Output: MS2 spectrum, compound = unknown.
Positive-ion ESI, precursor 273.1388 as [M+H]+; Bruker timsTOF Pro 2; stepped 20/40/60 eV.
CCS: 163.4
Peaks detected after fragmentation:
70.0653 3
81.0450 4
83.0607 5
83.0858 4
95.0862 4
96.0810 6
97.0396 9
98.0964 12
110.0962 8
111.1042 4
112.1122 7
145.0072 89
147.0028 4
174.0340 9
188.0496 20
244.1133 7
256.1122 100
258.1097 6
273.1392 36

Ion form [M+H]+; neutral M computed as 273.1388 - 1.0073 = 272.1315.
Against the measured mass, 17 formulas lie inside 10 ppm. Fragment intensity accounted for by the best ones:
C11H17F5N2 +1.2 ppm, 92%
C11H20N4O2S +3.0 ppm, 97%
C16H17FN2O -3.6 ppm, 87%
C13H21ClN2O2 +8.7 ppm, 94%
With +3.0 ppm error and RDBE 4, C11H20N4O2S fits the fragments better than the alternatives.
Formulas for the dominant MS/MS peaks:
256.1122 C11H18N3O2S+, loss of ammonia (H3N)
244.1133 C10H18N3O2S+, loss of CH3N
188.0496 C6H10N3O2S+, loss of C5H11N
174.0340 C5H8N3O2S+, loss of C6H13N
145.0072 C4H5N2O2S+, loss of C7H16N2
112.1122 C7H14N+, loss of C4H7N3O2S
110.0962 C7H12N+, loss of C4H9N3O2S
98.0964 C6H12N+, loss of C5H9N3O2S
96.0810 C6H10N+, loss of C5H11N3O2S
Fragmentation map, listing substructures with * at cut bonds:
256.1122 *CC1C(C)CCCN1S(=O)(=O)c1cnn(C)c1
244.1133 *C1C(C)CCCN1S(=O)(=O)c1cnn(C)c1
188.0496 *CCN(*)S(=O)(=O)c1cnn(C)c1
174.0340 *CN(*)S(=O)(=O)c1cnn(C)c1
The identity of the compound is CC1CCCN(S(=O)(=O)c2cnn(C)c2)C1CN, formula C11H20N4O2S.
Closely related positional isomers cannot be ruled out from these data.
